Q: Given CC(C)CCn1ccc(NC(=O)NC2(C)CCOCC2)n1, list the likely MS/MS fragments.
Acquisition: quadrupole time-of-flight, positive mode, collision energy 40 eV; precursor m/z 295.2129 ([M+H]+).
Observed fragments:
81.070 3
84.056 3
110.035 55
154.135 5
180.114 100
197.140 9
CCS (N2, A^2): 178.7
